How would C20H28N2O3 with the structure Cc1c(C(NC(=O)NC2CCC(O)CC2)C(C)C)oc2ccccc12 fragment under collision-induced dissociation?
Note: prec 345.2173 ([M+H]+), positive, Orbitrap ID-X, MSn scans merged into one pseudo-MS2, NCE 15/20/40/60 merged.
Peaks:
strong (>30%): 72.0805 [C4H10N+] 187.1117 [C13H15O+]
medium (5-30%): 55.0541 [C4H7+] 91.0541 [C7H7+] 115.0541 [C9H7+] 117.0697 [C9H9+] 131.0489 [C9H7O+] 145.0646 [C10H9O+] 172.0881 [C12H12O+] 213.1599 [C11H21N2O2+]
weak (<5%): 43.0178 [C2H3O+] 157.0646
